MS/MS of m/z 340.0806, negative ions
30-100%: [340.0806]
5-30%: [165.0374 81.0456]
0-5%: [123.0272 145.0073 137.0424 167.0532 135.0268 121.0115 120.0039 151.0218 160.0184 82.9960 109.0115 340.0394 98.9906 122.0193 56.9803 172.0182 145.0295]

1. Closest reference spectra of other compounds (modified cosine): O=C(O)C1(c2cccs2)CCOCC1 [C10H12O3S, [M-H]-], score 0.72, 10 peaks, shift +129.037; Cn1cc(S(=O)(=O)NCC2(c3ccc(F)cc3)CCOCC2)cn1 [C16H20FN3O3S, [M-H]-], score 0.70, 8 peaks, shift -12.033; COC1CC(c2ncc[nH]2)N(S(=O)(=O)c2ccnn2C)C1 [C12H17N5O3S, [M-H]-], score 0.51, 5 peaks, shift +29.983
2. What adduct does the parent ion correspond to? [M-H]-
3. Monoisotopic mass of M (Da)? 341.0868
4. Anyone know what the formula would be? C14H19N3O3S2
5. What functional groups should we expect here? sulfonamide, thiophene, pyrazole
6. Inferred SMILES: s1cccc1C1(CNS(=O)(=O)c2cnn(C)c2)CCOCC1
7. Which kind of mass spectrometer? Orbitrap ID-X, MSn scans merged into one pseudo-MS2
8. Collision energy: merged NCE 20/40/45/60
